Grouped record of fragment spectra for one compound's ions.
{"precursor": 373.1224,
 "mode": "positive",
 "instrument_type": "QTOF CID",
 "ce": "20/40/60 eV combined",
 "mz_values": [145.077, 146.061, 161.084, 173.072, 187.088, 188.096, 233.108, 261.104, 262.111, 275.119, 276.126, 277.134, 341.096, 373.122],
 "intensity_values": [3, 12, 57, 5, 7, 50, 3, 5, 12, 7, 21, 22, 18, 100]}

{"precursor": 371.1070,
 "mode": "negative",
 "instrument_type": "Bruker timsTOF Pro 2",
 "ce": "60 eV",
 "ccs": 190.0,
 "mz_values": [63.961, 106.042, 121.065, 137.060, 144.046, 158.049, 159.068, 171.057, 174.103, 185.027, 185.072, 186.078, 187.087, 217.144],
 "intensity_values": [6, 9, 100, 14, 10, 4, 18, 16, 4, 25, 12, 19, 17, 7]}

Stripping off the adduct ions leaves 372.1151 from 373.1224 as [M+H]+, 372.1143 from 371.1070 as [M-H]-.
{"formula": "C19H20N2O4S", "fragments": "from the [M+H]+ precursor, 341.096 C18H17N2O3S+, 188.096 C11H12N2O+, 187.088 C11H11N2O+, 173.072 C10H9N2O+, 146.061 C9H8NO+", "smiles": "c12cc(NS(=O)(=O)c3cccc(COC)c3)ccc1[nH]c(CC)cc2=O"}
